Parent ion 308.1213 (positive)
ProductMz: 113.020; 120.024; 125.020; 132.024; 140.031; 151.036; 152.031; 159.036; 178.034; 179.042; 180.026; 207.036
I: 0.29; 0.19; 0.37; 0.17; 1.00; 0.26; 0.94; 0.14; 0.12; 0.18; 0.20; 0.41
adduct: [M+H]+
formula: C15H15F2N3O2
smiles: O=C(c1cnn(-c2ccc(F)cc2F)c1)N1CCCC1CO
instrument: Bruker timsTOF Pro 2
collision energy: 60 eV
ccs: 169.0
